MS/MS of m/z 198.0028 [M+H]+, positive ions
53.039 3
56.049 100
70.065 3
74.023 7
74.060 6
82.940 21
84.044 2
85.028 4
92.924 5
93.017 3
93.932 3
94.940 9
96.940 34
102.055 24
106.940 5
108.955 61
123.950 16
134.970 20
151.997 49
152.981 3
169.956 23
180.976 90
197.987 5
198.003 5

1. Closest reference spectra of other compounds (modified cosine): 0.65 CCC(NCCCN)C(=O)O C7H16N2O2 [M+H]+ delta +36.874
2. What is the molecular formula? C5H11NO2Se
3. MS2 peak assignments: 180.976 C5H9O2Se+; 108.955 C2H5Se+; 56.049 C3H6N+
4. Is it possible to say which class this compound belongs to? Carboxylic acids and derivatives / Amino acids, peptides, and analogues
5. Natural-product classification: Amino acids and Peptides; Small peptides
6. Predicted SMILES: C[Se]CCC(N)C(=O)O
7. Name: L-selenomethionine
8. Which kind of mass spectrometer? Orbitrap ID-X
9. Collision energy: NCE 20/30/60 merged
